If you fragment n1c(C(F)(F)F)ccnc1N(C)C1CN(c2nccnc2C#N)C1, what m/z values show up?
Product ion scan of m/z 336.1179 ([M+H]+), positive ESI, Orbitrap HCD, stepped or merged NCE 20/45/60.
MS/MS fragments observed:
**Intense** 159.066	336.117
**Moderate** 132.055	133.051	190.059	202.059	216.074
**Faint** 97.039	105.044	150.066	178.059	215.067
